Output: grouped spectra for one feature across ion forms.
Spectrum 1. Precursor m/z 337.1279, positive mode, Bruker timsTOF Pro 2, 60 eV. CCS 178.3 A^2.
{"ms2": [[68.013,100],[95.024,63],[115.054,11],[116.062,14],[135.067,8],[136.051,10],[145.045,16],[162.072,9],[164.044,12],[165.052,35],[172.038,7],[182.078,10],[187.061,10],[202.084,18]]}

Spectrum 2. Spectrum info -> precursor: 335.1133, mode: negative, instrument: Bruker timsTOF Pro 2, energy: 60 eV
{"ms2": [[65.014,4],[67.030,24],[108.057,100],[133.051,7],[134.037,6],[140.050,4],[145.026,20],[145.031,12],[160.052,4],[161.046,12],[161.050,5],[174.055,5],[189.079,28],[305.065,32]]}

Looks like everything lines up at 336.1206 from 337.1279 as [M+H]+; 336.1206 from 335.1133 as [M-H]- neutral.
Formula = C16H15F3N4O
Fragments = from the [M+H]+ precursor, 202.084 C10H11F3N+, 172.038 C8H5F3N+, 136.051 C6H6N3O+, 135.067 C6H7N4+, 115.054 C9H7+
Smiles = n1cc(C(=O)NC2(c3cccc(C(F)(F)F)c3)CC2)c(N)nc1C
